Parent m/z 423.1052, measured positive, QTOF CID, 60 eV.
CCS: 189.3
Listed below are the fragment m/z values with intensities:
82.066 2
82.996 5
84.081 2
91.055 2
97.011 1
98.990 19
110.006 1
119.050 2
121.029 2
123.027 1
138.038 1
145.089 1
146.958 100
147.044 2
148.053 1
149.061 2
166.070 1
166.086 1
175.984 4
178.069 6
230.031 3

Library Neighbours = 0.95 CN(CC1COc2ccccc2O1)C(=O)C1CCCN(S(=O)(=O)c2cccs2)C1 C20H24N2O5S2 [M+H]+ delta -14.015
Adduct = [M+H]+
Neutral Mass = 422.0970
Candidate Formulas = C15H19FN2O11 (+1.5 ppm), C19H22N2O5S2 (+2.2 ppm), C18H18N2O10 (+4.2 ppm), C16H23ClF4O4S (+8.9 ppm); 257 CHNOPSFCl formulas within 10 ppm
Formula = C19H22N2O5S2
Smiles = O=C(NCC1COc2ccccc2O1)C1CCCN(S(=O)(=O)c2cccs2)C1
